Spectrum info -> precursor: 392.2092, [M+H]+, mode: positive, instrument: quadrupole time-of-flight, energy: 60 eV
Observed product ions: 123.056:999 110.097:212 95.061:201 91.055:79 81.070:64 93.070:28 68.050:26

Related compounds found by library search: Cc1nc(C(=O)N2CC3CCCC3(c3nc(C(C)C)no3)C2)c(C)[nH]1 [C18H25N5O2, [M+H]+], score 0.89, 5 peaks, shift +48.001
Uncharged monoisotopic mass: 391.2008
Formula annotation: C22H25N5O2
MS2 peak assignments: 123.056 C6H7N2O+; 110.097 C7H12N+; 95.061 C5H7N2+
Ring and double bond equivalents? 13
Substructure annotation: amide, benzene ring, pyrrolidine, imidazole
Annotated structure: CCc1nc(C(=O)N2CC3CCCC3(c3nc(Cc4ccccc4)no3)C2)c[nH]1
